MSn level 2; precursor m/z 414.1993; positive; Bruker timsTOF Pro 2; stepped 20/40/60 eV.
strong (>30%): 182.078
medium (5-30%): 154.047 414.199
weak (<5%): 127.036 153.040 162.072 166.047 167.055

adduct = [M+H]+
neutral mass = 413.1915
candidate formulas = C24H29FNO2P (+0.1 ppm), C23H25F2N3O2 (+1.3 ppm), C18H25F6N3O (+4.5 ppm), C19H21F2N9 (+7.8 ppm), C17H30F3N3O3S (-9.6 ppm); 96 CHNOPSFCl formulas within 10 ppm
formula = C23H25F2N3O2
groups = amide, aniline nitrogen, benzene ring, piperidine, aryl fluoride
smiles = c1c(F)cc2c(c1F)N(CC(=O)N1CCC(C(=O)Nc3ccccc3)CC1)CCC2
